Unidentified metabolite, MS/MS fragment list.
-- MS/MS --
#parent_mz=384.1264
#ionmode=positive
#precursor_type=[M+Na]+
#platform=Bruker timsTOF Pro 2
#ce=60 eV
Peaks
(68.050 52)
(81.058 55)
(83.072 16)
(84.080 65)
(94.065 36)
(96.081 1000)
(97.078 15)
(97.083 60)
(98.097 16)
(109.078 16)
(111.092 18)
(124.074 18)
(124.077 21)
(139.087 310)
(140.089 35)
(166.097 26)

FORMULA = C14H18F3N5O3
SMILES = COCc1noc(CN2CCCCC2c2nnc(CC(F)(F)F)o2)n1
NAME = 1-{[3-(methoxymethyl)-1,2,4-oxadiazol-5-yl]methyl}-2-[5-(2,2,2-trifluoroethyl)-1,3,4-oxadiazol-2-yl]piperidine
